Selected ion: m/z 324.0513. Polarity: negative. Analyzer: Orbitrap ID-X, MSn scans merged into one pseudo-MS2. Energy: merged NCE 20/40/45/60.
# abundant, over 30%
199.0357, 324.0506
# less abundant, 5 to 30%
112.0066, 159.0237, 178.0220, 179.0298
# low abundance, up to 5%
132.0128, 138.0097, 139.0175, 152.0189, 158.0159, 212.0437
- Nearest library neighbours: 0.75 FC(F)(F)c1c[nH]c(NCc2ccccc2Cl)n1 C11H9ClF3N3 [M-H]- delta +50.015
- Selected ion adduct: [M-H]-
- Possible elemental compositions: C15H11ClF3N3 (-2.4 ppm), C10H17ClN3O5P (-2.6 ppm), C8H17ClFNO9 (+3.0 ppm), C10H14ClF2N5OS (+3.1 ppm), C9H9FN9O2P (-4.6 ppm); 42 CHNOPSFCl formulas within 5 ppm
- From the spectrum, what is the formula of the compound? C15H11ClF3N3
- Which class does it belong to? Organoheterocyclic compounds > Benzimidazoles
- Substructures: benzene ring, imidazole, trifluoromethyl, aryl chloride
- Propose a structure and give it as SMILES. Nc1nc2cc(C(F)(F)F)ccc2n1Cc1ccc(Cl)cc1
